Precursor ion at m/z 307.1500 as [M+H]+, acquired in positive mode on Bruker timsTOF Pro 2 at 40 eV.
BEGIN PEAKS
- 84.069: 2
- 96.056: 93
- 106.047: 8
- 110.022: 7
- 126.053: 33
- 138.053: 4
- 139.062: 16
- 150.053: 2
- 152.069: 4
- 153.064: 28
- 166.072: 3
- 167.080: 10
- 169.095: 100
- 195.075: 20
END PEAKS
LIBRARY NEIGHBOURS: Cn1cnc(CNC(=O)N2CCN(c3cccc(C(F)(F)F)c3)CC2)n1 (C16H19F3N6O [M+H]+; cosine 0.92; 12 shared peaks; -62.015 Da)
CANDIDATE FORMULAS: C8H18F4N6O2 (0.0 ppm), C11H17F3N6O (+3.7 ppm), C12H22F4O4 (-8.8 ppm); 31 CHNOPSFCl formulas within 10 ppm
FORMULA: C11H17F3N6O
PRECURSOR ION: C11H18F3N6O+
FRAGMENTS: 195.075 C7H10F3N2O+, 169.095 C6H12F3N2+, 167.080 C6H10F3N2+, 153.064 C5H8F3N2+, 139.062 C5H7N4O+, 126.053 C4H7F3N+, 110.022 C3H3F3N+, 106.047 C4H6F2N+
SMILES: Cn1cnc(CNC(=O)N2CCN(CC(F)(F)F)CC2)n1
NAME: N-[(1-methyl-1H-1,2,4-triazol-3-yl)methyl]-4-(2,2,2-trifluoroethyl)piperazine-1-carboxamide
